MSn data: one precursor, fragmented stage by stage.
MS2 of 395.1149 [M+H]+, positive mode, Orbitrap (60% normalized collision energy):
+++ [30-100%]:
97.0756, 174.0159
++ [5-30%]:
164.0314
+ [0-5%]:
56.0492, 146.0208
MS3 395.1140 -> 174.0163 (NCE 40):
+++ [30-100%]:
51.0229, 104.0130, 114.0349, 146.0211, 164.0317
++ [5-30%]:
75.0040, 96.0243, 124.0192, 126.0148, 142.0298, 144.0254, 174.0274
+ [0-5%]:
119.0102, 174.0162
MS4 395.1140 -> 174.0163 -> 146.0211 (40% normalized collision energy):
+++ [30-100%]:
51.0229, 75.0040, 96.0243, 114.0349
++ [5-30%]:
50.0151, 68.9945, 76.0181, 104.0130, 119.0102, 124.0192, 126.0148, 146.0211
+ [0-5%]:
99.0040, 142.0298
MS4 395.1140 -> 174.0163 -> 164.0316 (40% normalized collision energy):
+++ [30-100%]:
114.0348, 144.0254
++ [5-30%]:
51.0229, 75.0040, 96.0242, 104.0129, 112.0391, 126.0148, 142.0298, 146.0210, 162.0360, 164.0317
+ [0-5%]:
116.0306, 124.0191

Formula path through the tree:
C18H18F3N4OS+ -(C11H15N3S)-> C7H3F3NO+ -(CO)-> C6H3F3N+
1. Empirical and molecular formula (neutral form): C18H17F3N4OS
2. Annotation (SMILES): Cc1cc(C)n(C(CNC(=O)c2ccc(C(F)(F)F)nc2)c2ccsc2)n1
